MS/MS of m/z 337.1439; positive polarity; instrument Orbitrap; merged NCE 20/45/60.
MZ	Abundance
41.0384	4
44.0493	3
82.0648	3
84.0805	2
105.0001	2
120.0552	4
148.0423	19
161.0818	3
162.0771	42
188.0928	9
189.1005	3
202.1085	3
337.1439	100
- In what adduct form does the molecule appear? [M+H]+
- Formula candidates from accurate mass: C14H20N6O2S (-0.7 ppm), C14H26ClN2O3P (-1.0 ppm), C22H16N4 (-2.6 ppm); 29 CHNOPSFCl formulas within 5 ppm
- Assigned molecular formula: C14H20N6O2S
- Peak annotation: 188.0928 C9H10N5+, 162.0771 C7H8N5+, 148.0423 C5H10NO2S+
- Please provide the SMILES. Cc1cc(N2CC(CN(C)S(=O)(=O)C3CC3)C2)n2ncnc2n1
